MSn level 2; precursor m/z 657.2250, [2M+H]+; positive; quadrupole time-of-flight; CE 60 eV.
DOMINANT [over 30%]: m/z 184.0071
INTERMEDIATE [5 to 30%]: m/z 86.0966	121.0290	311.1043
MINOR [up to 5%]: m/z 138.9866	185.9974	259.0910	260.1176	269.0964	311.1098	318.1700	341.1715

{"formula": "C14H20N2O5S", "precursor_ion": "C28H41N4O10S2+", "groups": "carboxylic acid, amide, sulfonamide, benzene ring", "smiles": "CC(C)CN(CCC(=O)O)C(=O)c1ccc(S(N)(=O)=O)cc1"}
